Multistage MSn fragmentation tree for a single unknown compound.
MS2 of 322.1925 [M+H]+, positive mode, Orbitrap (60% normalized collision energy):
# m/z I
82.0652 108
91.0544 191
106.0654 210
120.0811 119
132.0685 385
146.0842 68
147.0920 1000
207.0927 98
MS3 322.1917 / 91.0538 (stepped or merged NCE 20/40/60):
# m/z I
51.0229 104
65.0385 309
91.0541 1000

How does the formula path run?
C20H24N3O+, minus C13H17N3O gives C7H7+
- Composition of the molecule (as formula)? C20H23N3O
- Give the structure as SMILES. CC(CCc1ccccc1)NC(=O)Nc1cn(C)c2ccccc12
